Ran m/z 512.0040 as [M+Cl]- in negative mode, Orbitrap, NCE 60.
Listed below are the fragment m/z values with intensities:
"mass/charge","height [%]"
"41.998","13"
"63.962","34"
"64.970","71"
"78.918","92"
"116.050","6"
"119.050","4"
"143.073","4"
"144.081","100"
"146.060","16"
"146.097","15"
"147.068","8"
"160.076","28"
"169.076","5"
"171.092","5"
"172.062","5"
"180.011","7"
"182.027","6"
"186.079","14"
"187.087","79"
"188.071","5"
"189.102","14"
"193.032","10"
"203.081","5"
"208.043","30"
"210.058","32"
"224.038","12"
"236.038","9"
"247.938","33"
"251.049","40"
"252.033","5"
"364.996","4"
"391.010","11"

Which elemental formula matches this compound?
C20H20BrN3O4S
Give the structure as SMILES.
CC(=O)Nc1onc(C)c1-c1ccc(C)c(S(=O)(=O)NCc2ccc(Br)cc2)c1
Structure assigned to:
N-[4-(3-{[(4-BROMOPHENYL)METHYL]SULFAMOYL}-4-METHYLPHENYL)-3-METHYL-1,2-OXAZOL-5-YL]ACETAMIDE
